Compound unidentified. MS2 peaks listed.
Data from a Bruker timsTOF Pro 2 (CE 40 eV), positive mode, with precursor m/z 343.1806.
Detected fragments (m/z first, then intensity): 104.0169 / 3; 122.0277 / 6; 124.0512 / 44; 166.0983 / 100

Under [M+H]+, neutral M equals 343.1806 - 1.0073 = 342.1733 Da.
Of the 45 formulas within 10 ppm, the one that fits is C15H26N4O3S (+2.2 ppm, RDBE 5).
Which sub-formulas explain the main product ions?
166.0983 C8H12N3O+, loss of C7H15NO2S
124.0512 C5H6N3O+, loss of C10H21NO2S
122.0277 C3H8NO2S+, loss of C12H19N3O
104.0169 C3H6NOS+, loss of C12H21N3O2
Record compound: 7,7-dimethyl-N-[1-methyl-3-(propan-2-yl)-1H-pyrazol-4-yl]-1,1-dioxo-1lambda6,4-thiazepane-4-carboxamide [C15H26N4O3S] CC(C)c1nn(C)cc1NC(=O)N1CCC(C)(C)S(=O)(=O)CC1
